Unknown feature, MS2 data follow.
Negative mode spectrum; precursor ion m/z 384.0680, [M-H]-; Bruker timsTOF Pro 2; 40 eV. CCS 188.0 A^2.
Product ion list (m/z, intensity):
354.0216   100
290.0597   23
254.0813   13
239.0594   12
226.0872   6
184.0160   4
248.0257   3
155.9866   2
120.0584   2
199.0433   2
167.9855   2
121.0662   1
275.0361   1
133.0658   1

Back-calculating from [M-H]-, 384.0680 + 1.0073 yields a neutral mass of 385.0753 Da.
Formula: C17H20ClNO5S, +0.5 ppm, RDBE 8 (one of 167 candidates at 10 ppm).
Identify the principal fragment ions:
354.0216 C15H13ClNO5S-, loss of C2H6
184.0160 C8H7ClNO2-, loss of C9H12O3S
Substructures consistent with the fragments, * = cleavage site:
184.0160 *Nc1cc(OC)c(Cl)cc1OC
All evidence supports C17H20ClNO5S with the connectivity COc1cc(NS(=O)(=O)c2ccc(OC)c(C)c2C)c(OC)cc1Cl.
A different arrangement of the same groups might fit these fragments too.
